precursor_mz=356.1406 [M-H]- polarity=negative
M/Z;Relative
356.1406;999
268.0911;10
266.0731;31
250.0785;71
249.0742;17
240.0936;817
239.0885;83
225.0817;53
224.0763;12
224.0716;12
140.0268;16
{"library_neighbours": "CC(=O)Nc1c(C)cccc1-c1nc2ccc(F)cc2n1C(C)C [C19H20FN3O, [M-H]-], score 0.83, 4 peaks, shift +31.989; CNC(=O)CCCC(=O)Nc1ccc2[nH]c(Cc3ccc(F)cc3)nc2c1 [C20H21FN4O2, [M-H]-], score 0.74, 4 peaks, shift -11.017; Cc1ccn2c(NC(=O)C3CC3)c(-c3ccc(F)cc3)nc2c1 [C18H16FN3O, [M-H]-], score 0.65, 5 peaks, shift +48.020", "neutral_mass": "357.1489", "candidate_formulas": "C19H20FN3O3 (-2.8 ppm), C12H26ClFN5O2P (-5.0 ppm), C11H21F2N5O6 (+5.3 ppm), C15H24N3O5P (+7.1 ppm), C9H21F2N9O2S (-7.9 ppm); 68 CHNOPSFCl formulas within 10 ppm", "formula": "C19H20FN3O3", "groups": "amide; alcohol; methoxy; benzene ring; imidazole; aryl fluoride", "smiles": "c1cc(Cc2nc3cc(NC(=O)C(C)(O)COC)ccc3[nH]2)ccc1F", "instrument": "Bruker timsTOF Pro 2", "collision_energy": "stepped 20/40/60 eV", "ccs": "204.7"}
